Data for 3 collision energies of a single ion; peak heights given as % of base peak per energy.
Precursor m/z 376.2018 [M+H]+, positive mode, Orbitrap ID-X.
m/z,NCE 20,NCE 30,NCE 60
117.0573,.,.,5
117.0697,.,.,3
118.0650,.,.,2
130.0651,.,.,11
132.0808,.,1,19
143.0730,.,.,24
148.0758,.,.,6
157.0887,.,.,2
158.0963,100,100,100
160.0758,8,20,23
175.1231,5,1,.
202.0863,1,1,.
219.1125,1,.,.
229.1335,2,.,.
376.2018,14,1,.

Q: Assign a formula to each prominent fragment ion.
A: 160.0758 C10H10NO+; 158.0963 C11H12N+; 143.0730 C10H9N+; 132.0808 C9H10N+; 130.0651 C9H8N+
Q: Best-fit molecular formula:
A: C23H25N3O2
Q: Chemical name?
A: 3-(7-methoxy-1H-indol-1-yl)-N-[2-(1-methyl-1H-indol-3-yl)ethyl]propanamide
Q: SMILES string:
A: COc1cccc2ccn(CCC(=O)NCCc3cn(C)c4ccccc34)c12
